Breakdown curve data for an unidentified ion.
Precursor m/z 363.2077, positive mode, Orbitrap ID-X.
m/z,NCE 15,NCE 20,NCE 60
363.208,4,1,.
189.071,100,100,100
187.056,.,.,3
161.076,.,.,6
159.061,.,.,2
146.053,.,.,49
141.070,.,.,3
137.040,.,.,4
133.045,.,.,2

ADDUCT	[M+H]+
FRAGMENTS	189.071 C12H10FO+; 146.053 C10H7F+
FORMULA	C20H27FN2O3
SMILES	Cc1cc(F)ccc1-c1ccc(CNCC(C)(O)CN2CCOCC2)o1
